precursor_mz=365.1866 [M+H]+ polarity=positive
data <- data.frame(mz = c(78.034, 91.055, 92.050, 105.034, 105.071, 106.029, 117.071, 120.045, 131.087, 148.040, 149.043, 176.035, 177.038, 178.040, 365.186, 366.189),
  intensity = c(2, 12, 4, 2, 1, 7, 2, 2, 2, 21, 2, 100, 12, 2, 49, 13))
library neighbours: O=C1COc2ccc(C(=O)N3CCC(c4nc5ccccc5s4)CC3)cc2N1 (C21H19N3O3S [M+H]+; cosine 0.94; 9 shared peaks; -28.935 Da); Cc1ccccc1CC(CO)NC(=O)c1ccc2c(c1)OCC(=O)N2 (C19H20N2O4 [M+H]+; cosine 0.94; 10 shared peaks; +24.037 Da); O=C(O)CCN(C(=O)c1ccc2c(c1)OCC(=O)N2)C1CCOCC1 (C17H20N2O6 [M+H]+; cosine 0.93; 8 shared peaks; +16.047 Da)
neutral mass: 364.1787
formula: C22H24N2O3
rdbe: 12
groups: amide, lactam, benzene ring, pyrrolidine
name: 6-[2-(1-phenylpropyl)pyrrolidine-1-carbonyl]-3,4-dihydro-2H-1,4-benzoxazin-3-one
smiles: C1CCC(C(CC)c2ccccc2)N1C(=O)c1ccc2c(c1)NC(=O)CO2
instrument: Bruker timsTOF Pro 2
collision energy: stepped 20/40/60 eV
ccs: 188.8
